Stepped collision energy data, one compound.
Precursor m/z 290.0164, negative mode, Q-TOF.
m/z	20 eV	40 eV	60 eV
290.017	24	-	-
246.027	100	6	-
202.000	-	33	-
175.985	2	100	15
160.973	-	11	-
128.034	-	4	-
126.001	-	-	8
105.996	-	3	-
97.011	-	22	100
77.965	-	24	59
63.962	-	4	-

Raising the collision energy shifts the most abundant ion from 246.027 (C9H12NO3S2-) to 97.011 (C5H5S-).
ADDUCT	[M-H]-
FORMULA	C10H13NO5S2
SMILES	C(=O)(O)C1CN(S(=O)(=O)c2cc(C)cs2)CCO1
